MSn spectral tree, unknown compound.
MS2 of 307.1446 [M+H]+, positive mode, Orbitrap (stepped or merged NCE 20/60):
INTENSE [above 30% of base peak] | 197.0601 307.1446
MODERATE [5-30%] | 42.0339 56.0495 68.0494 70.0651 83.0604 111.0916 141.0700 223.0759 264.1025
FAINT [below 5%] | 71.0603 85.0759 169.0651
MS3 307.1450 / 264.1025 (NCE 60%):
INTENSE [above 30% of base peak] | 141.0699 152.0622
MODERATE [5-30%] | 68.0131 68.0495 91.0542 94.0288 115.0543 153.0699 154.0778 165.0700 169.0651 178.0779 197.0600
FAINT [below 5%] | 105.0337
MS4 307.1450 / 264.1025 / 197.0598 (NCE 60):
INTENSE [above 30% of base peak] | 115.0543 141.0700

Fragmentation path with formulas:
C19H19N2O2+, minus C2H5N gives C17H14NO2+, minus C4H5N gives C13H9O2+
FORMULA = C19H18N2O2
CLASS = Organoheterocyclic compounds > Diazinanes > Piperazines
SMILES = C1CN(c2cc(=O)c3cccc(-c4ccccc4)c3o2)CCN1
